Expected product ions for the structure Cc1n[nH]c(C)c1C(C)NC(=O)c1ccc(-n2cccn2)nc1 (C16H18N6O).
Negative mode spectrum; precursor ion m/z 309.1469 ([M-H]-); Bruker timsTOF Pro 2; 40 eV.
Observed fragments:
peaks = [(144.057, 1000, "C8H6N3-"), (67.030, 415, "C3H3N2-"), (95.061, 249, "C5H7N2-"), (121.077, 152, "C7H9N2-"), (213.077, 29, "C11H9N4O-"), (119.049, 23)]
CCS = 191.3
